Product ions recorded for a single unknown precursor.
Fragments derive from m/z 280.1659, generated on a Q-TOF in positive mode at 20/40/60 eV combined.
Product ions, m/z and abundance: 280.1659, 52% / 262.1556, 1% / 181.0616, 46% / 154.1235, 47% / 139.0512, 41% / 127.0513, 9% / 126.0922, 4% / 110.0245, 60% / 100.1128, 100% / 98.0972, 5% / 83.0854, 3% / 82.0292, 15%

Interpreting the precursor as [M+H]+ gives M = 280.1659 - 1.0073, i.e. 279.1586 Da.
11 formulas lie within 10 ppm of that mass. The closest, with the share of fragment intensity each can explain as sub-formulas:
C14H21N3O3 +1.2 ppm, 99%
C9H22ClN7O +4.3 ppm, 61%
C12H20F3N3O +9.9 ppm, 52%
The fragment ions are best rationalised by C14H21N3O3 (delta +1.2 ppm, RDBE 6).
How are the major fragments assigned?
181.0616 C8H9N2O3+, loss of C6H13N
154.1235 C9H16NO+, loss of C5H6N2O2
139.0512 C6H7N2O2+, loss of C8H15NO
127.0513 C5H7N2O2+, loss of C9H15NO
110.0245 C5H4NO2+, loss of C9H18N2O
100.1128 C6H14N+, loss of C8H8N2O3
82.0292 C4H4NO+, loss of C10H18N2O2
Solution: N-[3-(azepan-1-yl)-3-oxopropyl]-3-methyl-1,2-oxazole-5-carboxamide (C14H21N3O3), SMILES Cc1cc(C(=O)NCCC(=O)N2CCCCCC2)on1.
